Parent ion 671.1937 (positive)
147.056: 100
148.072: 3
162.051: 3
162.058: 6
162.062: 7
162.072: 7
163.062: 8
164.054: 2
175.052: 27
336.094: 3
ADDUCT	[2M+H]+
NEUTRAL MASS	335.0940
FORMULA	C15H17N3O4S
FRAGMENTS	175.052 C9H7N2O2+; 162.058 C6H12NO2S+; 147.056 C8H7N2O+
SMILES	O=C(Cn1c(=O)[nH]c2ccccc21)N1CC2CCS(=O)(=O)C2C1
INSTRUMENT	Bruker timsTOF Pro 2
COLLISION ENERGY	60 eV
CCS	246.3
